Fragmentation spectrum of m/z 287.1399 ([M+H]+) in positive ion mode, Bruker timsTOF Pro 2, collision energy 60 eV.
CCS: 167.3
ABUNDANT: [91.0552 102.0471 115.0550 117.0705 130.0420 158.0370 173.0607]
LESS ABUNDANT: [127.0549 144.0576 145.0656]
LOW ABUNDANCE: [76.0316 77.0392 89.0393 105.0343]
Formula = C16H18N2O3
Smiles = C(N)(=O)C1(C)CN(C(=O)c2c(CC)oc3ccccc23)C1
Name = 1-(2-ethyl-1-benzofuran-3-carbonyl)-3-methylazetidine-3-carboxamide
